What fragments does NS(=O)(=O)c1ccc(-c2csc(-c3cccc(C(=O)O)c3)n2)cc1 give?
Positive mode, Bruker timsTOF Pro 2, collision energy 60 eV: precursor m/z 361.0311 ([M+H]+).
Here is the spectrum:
# small peaks (up to 5%)
108.0040, 133.0113, 236.0536 [C15H10NS+]
# mid-size peaks (5 to 30%)
89.0393 [C7H5+], 90.0466, 280.0427 [C16H10NO2S+], 281.0502 [C16H11NO2S+]
# big peaks (over 30%)
134.0191
Ion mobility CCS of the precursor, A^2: 250.6
